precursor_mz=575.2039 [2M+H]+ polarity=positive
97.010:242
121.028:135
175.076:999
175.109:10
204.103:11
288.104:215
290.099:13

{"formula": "C16H17NO2S", "smiles": "O=C(NCc1cccs1)c1ccc(OCC2CC2)cc1", "instrument": "Bruker timsTOF Pro 2", "collision_energy": "40 eV", "ccs": "246.9"}
